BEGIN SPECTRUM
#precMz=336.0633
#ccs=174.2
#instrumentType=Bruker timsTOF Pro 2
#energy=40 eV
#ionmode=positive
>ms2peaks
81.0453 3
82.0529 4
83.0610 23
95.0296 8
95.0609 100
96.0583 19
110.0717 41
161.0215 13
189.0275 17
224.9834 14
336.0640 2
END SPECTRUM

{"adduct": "[M+H]+", "candidate_formulas": "C12H12F3N3O3S (+2.6 ppm), C9H11ClFN7O4 (+4.5 ppm), C8H12F3N3O8 (-4.9 ppm), C14H19ClFNOS2 (-6.1 ppm); 96 CHNOPSFCl formulas within 10 ppm", "formula": "C12H12F3N3O3S", "smiles": "Cn1nccc1CNS(=O)(=O)c1ccc(OC(F)(F)F)cc1"}
